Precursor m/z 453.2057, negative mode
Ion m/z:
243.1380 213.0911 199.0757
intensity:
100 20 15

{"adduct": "[M-H]-", "formula": "C30H30O4", "precursor_ion": "C30H29O4-", "class": "Biphenyls and derivatives", "name": "Biphenylindanone A", "smiles": "Cc1c(OCc2cccc(-c3ccc(C(=O)O)cc3)c2)cc2c(c1C)C(=O)C(C1CCCC1)C2", "instrument": "Orbitrap ID-X", "collision_energy": "60% (normalized)"}
